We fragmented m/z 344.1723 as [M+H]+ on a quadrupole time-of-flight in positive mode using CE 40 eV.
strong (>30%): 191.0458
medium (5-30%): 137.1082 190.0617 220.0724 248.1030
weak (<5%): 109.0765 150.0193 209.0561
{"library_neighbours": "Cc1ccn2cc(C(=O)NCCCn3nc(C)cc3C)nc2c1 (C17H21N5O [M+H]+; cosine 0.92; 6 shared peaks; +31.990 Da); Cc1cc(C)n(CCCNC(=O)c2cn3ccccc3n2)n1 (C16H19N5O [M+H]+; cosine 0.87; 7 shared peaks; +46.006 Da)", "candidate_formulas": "C16H29Cl2F2N (+1.5 ppm), C17H21N5O3 (+1.7 ppm), C17H26FNO3S (+9.6 ppm); 41 CHNOPSFCl formulas within 10 ppm", "formula": "C17H21N5O3", "groups": "amide, furan, pyrazole, pyrimidine", "smiles": "n1c(C)cc(C)n1CCCNC(=O)c1c(C)oc2ncn(C)c(=O)c12"}
